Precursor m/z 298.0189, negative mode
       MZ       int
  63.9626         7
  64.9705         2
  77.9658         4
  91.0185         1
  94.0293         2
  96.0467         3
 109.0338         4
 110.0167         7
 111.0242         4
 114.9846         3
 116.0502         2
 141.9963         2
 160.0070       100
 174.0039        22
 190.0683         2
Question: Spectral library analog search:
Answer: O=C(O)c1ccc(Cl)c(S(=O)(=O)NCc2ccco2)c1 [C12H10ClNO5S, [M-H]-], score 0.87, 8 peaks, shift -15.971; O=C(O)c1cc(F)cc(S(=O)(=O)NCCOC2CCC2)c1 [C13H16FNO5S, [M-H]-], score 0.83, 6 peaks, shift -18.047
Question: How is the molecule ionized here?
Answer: [M-H]-
Question: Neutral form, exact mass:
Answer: 299.0264
Question: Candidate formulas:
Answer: C9H15Cl2N3O2S (-0.1 ppm), C12H10FNO5S (-0.7 ppm), C10H16Cl2NO3P (+5.7 ppm), C12H13NO4S2 (-8.1 ppm), C6H8F3N7S2 (+9.1 ppm); 57 CHNOPSFCl formulas within 10 ppm
Question: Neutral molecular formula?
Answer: C12H10FNO5S
Question: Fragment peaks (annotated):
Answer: 174.0039 C6H5FNO2S-; 160.0070 C5H6NO3S-; 77.9658 NO2S-; 63.9626 O2S-
Question: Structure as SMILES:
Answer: O=C(O)c1ccc(F)c(S(=O)(=O)NCc2ccco2)c1
Question: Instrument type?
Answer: Bruker timsTOF Pro 2
Question: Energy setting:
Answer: 40 eV
Question: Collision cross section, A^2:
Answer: 222.3
